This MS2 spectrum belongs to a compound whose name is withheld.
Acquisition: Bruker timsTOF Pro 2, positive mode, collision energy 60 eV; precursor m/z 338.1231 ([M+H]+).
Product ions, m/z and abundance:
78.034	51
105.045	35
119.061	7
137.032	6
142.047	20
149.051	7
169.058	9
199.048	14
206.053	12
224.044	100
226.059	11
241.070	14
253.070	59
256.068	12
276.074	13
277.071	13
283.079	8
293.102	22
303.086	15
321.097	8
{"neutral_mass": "337.1150", "precursor_ion": "C15H15F3N5O+", "fragments": "303.086 C15H10F3N4+, 293.102 C14H12F3N4+, 277.071 C13H8F3N4+, 276.074 C14H9F3N3+, 253.070 C11H8F3N4+, 241.070 C10H8F3N4+, 224.044 C10H5F3N3+, 199.048 C9H6F3N2+", "neutral_losses": "CH3NO (formamide (or NH3 + CO)) to 293.102", "formula": "C15H14F3N5O", "smiles": "FC(F)(F)c1cc(N2CCC(C(N)=O)C2)nc(-c2ccccn2)n1"}
